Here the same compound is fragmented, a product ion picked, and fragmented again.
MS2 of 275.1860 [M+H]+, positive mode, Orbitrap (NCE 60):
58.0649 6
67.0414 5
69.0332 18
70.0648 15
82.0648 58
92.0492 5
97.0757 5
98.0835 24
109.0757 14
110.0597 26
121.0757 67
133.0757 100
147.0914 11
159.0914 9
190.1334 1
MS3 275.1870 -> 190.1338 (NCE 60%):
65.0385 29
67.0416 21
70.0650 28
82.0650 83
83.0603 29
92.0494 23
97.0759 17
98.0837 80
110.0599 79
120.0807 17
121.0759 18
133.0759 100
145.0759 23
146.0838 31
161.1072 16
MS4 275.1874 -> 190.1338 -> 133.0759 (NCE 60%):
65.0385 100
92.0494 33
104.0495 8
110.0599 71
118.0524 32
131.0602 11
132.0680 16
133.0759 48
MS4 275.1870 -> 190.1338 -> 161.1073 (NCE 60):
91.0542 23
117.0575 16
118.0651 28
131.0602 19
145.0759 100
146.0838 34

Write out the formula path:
C15H23N4O+ -(C4H7NO)-> C11H16N3+ -(C3H7N)-> C8H9N2+
C15H23N4O+ -(C4H7NO)-> C11H16N3+ -(CH3N)-> C10H13N2+
1. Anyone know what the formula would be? C15H22N4O
2. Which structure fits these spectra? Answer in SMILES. CN1CCN(c2ncccc2CNC(=O)C2CC2)CC1
